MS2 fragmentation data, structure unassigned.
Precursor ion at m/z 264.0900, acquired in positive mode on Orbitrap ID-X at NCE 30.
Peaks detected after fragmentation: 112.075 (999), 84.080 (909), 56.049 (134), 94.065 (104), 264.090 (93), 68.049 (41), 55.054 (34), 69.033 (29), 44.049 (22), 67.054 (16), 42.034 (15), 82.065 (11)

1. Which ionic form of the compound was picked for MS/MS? [M+H]+
2. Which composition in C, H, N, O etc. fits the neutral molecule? C13H14ClN3O
3. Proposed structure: Clc1ccc(-c2noc(C3CCNCC3)n2)cc1
